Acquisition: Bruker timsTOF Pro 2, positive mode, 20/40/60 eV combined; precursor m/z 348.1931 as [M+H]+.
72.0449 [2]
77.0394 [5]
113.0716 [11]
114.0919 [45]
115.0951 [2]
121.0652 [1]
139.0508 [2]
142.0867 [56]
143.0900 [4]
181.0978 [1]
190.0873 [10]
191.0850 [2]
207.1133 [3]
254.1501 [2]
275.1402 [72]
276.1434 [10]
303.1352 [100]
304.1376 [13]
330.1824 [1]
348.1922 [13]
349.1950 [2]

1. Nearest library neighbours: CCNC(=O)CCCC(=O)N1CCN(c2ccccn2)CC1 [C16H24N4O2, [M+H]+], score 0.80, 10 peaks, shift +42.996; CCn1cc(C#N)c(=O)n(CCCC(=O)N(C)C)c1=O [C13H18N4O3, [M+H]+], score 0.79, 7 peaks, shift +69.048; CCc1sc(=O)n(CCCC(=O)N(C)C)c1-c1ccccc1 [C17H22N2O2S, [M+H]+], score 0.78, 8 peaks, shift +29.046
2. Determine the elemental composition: C18H25N3O4
3. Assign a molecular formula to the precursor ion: C18H26N3O4+
4. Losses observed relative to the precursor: C2H7N (dimethylamine or ethylamine) to 303.1352
5. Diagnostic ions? 77.0394 = phenyl
6. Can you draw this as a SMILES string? CCNC(=O)CCCC(=O)N1CCN(C(=O)Oc2ccccc2)CC1
